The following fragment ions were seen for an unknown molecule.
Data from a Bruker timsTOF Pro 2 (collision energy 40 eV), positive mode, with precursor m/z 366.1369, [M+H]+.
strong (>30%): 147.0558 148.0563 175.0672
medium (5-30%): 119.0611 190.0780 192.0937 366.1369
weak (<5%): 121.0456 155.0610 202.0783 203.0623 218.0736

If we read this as [M+H]+, the neutral should be 366.1369 - 1.0073 = 365.1296 Da.
88 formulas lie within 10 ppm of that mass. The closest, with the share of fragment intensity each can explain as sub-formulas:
C16H17F2N5O3 -0.9 ppm, 100%
C10H18F2N9O2P +1.9 ppm, 100%
C19H16FN5O2 +2.2 ppm, 100%
C17H21FN3O3P -2.3 ppm, 100%
NOTE: C19H16FN5O2 and C16H17F2N5O3 tie on coverage -> reporting C19H16FN5O2 (+2.2 ppm, RDBE 14)
Diagnostic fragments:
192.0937 C10H11FN3+, loss of C9H6N2O2
190.0780 C10H9FN3+, loss of C9H8N2O2
175.0672 C10H8FN2+, loss of C9H9N3O2
148.0563 C9H7FN+, loss of C10H10N4O2
147.0558 C8H7N2O+, loss of C11H10FN3O
Fragments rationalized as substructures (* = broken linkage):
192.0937 *NCc1ccc(-n2ccnc2)c(F)c1
190.0780 *NCc1ccc(-n2ccnc2)c(F)c1
175.0672 *Cc1ccc(-n2ccnc2)c(F)c1
147.0558 *Cn1c(=O)[nH]c2ccccc21
Result: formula C19H16FN5O2, SMILES O=C(Cn1c(=O)[nH]c2ccccc21)NCc1ccc(-n2ccnc2)c(F)c1
